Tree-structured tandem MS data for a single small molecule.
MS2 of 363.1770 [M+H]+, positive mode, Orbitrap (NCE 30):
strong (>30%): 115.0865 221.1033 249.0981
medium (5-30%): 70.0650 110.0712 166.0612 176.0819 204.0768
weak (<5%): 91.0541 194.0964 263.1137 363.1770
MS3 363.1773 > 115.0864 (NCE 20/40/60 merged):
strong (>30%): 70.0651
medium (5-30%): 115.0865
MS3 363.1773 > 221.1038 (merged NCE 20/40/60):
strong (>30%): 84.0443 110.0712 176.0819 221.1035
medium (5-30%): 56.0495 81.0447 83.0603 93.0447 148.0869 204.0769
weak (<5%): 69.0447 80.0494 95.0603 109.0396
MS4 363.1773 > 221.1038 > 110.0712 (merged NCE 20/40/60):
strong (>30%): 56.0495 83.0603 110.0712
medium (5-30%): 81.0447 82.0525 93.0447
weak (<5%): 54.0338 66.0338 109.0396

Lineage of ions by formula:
C16H23N6O4+ -(C11H12N4O3)-> C5H11N2O+
C16H23N6O4+ -(C6H10N2O2)-> C10H13N4O2+ -(C5H5NO2)-> C5H8N3+
Formula: C16H22N6O4
Np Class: Amino acids and Peptides / Small peptides
Smiles: NC(=O)C1CCCN1C(=O)C(Cc1cnc[nH]1)NC(=O)C1CCC(=O)N1
Name: protirelin
